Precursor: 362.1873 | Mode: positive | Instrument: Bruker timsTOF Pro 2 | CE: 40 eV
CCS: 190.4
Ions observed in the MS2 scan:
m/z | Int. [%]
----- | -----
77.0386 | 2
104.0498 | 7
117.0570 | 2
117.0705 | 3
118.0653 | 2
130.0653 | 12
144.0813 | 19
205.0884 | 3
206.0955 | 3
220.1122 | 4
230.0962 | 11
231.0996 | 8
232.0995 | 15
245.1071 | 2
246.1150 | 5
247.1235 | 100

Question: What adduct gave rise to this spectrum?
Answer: [M+H]+
Question: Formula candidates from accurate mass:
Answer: C13H25FN7O2P (+2.5 ppm), C22H23N3O2 (+2.8 ppm), C14H27F4N3OS (-3.0 ppm), C15H30ClF2NO4 (-8.6 ppm); 57 CHNOPSFCl formulas within 10 ppm
Question: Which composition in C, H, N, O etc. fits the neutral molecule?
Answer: C22H23N3O2
Question: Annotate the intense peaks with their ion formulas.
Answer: 247.1235 C17H15N2+; 232.0995 C16H12N2+; 230.0962 C17H12N+
Question: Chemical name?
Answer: 1-{[3-(2-methylphenyl)-1-phenyl-1H-pyrazol-4-yl]methyl}pyrrolidine-3-carboxylic acid
Question: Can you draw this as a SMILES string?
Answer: c1ccc(-c2nn(-c3ccccc3)cc2CN2CCC(C(=O)O)C2)c(C)c1
